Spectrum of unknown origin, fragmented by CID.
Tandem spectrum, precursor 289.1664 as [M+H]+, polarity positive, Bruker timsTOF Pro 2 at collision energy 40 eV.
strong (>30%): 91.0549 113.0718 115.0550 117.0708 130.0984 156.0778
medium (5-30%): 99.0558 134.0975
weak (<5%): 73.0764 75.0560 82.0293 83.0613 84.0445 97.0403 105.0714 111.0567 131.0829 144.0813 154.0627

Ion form [M+H]+; neutral M computed as 289.1664 - 1.0073 = 288.1591.
15 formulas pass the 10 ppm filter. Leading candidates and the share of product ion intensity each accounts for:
C15H20N4O2 +1.7 ppm, 98%
C12H21FN4O3 -2.2 ppm, 76%
C13H25N2O3P -4.0 ppm, 45%
C8H17FN10O +7.1 ppm, 79%
C12H24N4O2S -10.0 ppm, 76%
m/z 156.0778: C6H10N3O2+ (C15H20N4O2); unassigned (C8H17FN10O).
Of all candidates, C15H20N4O2 explains the product ions best (+1.7 ppm, RDBE 8).
Proposed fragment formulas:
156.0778 C6H10N3O2+, loss of C9H11N
130.0984 C5H12N3O+, loss of C10H9NO
117.0708 C9H9+, loss of C6H12N4O2
115.0550 C9H7+, loss of C6H14N4O2
113.0718 C5H9N2O+, loss of C10H12N2O
Product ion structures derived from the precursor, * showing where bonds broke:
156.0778 *C(=O)N1CC(NC(=O)NC)C1
130.0984 *N1CC(NC(=O)NC)C1
117.0708 *C1CC1c1ccccc1
115.0550 *C1CC1c1ccccc1
Structure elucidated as CNC(=O)NC1CN(C(=O)NC2CC2c2ccccc2)C1; its formula is C15H20N4O2.
